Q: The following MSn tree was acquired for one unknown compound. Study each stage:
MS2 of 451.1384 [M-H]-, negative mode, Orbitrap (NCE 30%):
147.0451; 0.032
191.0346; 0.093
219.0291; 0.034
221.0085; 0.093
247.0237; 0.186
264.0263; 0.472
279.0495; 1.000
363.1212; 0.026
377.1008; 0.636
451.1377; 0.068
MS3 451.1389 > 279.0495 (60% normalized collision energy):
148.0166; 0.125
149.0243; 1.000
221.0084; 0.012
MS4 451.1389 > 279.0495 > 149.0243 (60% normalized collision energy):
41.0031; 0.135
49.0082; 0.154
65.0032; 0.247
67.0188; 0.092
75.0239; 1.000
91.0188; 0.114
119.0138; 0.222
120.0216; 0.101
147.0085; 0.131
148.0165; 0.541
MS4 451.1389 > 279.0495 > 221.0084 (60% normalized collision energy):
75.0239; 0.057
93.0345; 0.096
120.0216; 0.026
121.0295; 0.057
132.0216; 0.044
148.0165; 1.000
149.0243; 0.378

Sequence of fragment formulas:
C25H23O8- -(C12H12O)-> C13H11O7- -(C5H6O4)-> C8H5O3-
C25H23O8- -(C12H12O)-> C13H11O7- -(C3H6O)-> C10H5O6-
- Which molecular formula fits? C25H24O8
- Report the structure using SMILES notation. COC(=O)C1(Cc2ccc3c(c2)C=CC(C)(C)O3)OC(=O)C(OC)=C1c1ccc(O)c(O)c1
